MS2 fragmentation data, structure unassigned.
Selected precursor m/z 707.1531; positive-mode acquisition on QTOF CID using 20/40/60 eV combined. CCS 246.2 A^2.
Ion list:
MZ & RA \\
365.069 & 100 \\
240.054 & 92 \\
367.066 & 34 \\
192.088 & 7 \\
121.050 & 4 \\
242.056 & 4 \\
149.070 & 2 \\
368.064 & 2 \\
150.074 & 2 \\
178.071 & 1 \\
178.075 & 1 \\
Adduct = [2M+Na]+
Formula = C15H19ClN2O3S
Smiles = CC(=O)N1CCN(C(=O)CS(=O)Cc2ccccc2Cl)CC1
Name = 1-(4-acetylpiperazin-1-yl)-2-[(2-chlorophenyl)methanesulfinyl]ethan-1-one
